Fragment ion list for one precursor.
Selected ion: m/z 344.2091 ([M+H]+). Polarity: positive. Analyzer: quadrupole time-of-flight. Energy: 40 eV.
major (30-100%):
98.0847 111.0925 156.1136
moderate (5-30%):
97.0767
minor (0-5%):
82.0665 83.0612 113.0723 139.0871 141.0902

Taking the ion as [M+H]+, the neutral mass is 344.2091 - 1.0073 = 343.2018 Da.
Filtering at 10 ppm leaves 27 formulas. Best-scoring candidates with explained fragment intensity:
C15H26FN5O3 -0.4 ppm, 100%
C16H30N3O3P -1.9 ppm, 100%
C17H30ClN3O2 -2.4 ppm, 100%
C18H25N5O2 +2.9 ppm, 100%
C15H29N5O2S -6.9 ppm, 100%
Equally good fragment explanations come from C18H25N5O2 and C15H26FN5O3. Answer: C18H25N5O2, with +2.9 ppm error and RDBE 9.
Fragment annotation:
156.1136 C7H14N3O+, loss of C11H12N2O
111.0925 C6H11N2+, loss of C12H15N3O2
98.0847 C5H10N2+, loss of C13H16N3O2
97.0767 C5H9N2+, loss of C13H17N3O2
83.0612 C4H7N2+, loss of C14H19N3O2
Portions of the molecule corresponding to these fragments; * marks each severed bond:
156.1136 *CN1CCN(CC(N)=O)CC1
111.0925 *CN1CCN(C*)CC1
83.0612 *N1CCN(*)CC1
Identification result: 2-[4-({3-[4-(propan-2-yl)phenyl]-1,2,4-oxadiazol-5-yl}methyl)piperazin-1-yl]acetamide (C18H25N5O2) with SMILES CC(C)c1ccc(-c2noc(CN3CCN(CC(N)=O)CC3)n2)cc1.
